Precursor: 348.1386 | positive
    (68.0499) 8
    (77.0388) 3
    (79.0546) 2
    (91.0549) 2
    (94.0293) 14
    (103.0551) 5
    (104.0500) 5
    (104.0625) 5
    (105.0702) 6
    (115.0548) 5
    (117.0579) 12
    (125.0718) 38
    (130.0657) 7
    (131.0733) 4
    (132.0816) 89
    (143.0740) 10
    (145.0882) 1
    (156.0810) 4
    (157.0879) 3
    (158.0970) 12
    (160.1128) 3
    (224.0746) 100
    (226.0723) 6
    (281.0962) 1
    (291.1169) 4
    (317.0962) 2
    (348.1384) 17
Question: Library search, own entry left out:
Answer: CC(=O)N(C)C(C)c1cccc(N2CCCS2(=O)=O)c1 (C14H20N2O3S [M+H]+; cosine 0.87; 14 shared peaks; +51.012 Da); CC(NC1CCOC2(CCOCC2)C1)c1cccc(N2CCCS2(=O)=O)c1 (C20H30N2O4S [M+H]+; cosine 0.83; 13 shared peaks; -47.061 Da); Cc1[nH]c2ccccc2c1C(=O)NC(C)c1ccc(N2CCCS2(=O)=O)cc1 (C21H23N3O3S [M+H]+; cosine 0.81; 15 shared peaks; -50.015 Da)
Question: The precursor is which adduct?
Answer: [M+H]+
Question: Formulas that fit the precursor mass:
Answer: C10H21N9OS2 (+0.8 ppm), C17H21N3O3S (+2.8 ppm), C14H17N7O4 (-8.3 ppm), C9H20ClF2N7O3 (+8.4 ppm); 72 CHNOPSFCl formulas within 10 ppm
Question: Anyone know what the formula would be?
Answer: C17H21N3O3S
Question: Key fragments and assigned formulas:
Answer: 224.0746 C11H14NO2S+, 132.0816 C9H10N+, 125.0718 C6H9N2O+
Question: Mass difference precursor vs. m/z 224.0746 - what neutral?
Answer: C6H8N2O
Question: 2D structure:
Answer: CC(c1cccc(N2CCCS2(=O)=O)c1)N(C)C(=O)c1ccc[nH]1
Question: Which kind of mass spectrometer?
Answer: Bruker timsTOF Pro 2
Question: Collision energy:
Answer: 20/40/60 eV combined
Question: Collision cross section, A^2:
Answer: 172.8
